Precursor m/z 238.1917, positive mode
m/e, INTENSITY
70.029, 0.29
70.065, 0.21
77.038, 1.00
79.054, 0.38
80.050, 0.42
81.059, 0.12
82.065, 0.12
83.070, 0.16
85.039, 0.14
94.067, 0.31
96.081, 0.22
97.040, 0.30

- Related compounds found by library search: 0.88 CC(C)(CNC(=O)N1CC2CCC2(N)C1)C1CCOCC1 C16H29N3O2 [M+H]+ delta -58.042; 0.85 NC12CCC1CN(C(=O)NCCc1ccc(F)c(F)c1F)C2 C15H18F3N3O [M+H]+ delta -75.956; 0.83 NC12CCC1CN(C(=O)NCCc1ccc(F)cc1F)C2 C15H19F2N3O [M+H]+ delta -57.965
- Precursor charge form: [M+H-CH3OH]+
- State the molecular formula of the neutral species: C14H27N3O2
- Give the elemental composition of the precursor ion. C13H24N3O+
- Product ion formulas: 80.050 C5H6N+, 79.054 C6H7+, 77.038 C6H5+
- Suggested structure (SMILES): CCC(CC)(CNC(=O)N1CC2CCC2(N)C1)OC
- MS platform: Bruker timsTOF Pro 2
- Collision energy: 60 eV
- Collision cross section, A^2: 157.6
